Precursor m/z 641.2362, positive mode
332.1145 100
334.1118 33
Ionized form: [2M+Na]+
Predicted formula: C15H20ClN3O2
Which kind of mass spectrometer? Bruker timsTOF Pro 2
Collision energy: 20 eV
Collision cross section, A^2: 243.5
